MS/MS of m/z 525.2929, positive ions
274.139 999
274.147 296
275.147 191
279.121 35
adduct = [2M+Na]+
formula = C14H21NO3
fragments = 274.139 C14H21NNaO3+
rdbe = 5
instrument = Bruker timsTOF Pro 2
collision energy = stepped 20/40 eV
ccs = 227.8
